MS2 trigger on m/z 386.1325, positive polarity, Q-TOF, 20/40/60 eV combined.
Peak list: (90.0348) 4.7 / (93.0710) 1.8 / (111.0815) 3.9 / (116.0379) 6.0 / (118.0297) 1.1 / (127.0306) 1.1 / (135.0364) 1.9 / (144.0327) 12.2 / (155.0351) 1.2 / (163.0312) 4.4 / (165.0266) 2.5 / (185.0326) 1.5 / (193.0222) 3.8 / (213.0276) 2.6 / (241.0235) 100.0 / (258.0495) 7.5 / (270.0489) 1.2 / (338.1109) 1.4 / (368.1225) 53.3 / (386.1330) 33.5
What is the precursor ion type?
[M+H]+
Anyone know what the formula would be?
C17H18F3N3O4
Give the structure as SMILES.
O=C(NCC1(CO)CCOCC1)c1cccc(-c2noc(C(F)(F)F)n2)c1
